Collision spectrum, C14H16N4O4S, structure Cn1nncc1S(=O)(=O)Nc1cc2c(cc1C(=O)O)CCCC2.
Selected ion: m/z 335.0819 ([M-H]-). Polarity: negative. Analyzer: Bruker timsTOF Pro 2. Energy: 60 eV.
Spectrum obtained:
118.0662 0.150, 144.0817 0.270, 146.0976 1.000, 147.0148 0.048, 175.0473 0.023
CCS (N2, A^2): 183.3
